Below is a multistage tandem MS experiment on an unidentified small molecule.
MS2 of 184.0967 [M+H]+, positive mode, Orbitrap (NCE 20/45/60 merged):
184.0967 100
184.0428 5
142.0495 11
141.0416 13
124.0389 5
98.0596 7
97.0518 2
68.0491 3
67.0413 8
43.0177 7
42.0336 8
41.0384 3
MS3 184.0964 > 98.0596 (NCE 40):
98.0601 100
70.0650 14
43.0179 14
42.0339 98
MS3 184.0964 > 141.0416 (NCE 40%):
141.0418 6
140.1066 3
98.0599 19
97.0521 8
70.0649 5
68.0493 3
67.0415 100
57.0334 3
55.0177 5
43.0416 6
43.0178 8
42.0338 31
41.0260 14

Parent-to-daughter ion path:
C9H14NO3+ -(C4H6O2)-> C5H8NO+
C9H14NO3+ -(C3H7)-> C6H7NO3+
1. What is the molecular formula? C9H13NO3
2. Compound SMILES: Cc1nc(CC(C)C)oc1C(=O)O
